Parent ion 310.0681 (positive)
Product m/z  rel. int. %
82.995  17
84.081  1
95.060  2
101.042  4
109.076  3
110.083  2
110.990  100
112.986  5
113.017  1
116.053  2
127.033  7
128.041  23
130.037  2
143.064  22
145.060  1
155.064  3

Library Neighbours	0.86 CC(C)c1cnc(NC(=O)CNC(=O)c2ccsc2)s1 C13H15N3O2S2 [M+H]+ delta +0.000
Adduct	[M+H]+
Candidate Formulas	C13H15N3O2S2 (+0.8 ppm), C18H9F2NO2 (+2.2 ppm), C6H18ClFN5O2PS (+5.5 ppm), C9H15N3O7S (-7.3 ppm), C13H12FN3O3S (+8.0 ppm); 67 CHNOPSFCl formulas within 10 ppm
Formula	C13H15N3O2S2
Fragments	143.064 C6H11N2S+; 128.041 C5H8N2S+; 127.033 C5H7N2S+; 110.990 C5H3OS+; 82.995 C4H3S+
Smiles	CCc1nc(NC(=O)CNC(=O)c2ccsc2)sc1C
Instrument	Bruker timsTOF Pro 2
Collision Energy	60 eV
Ccs	171.8
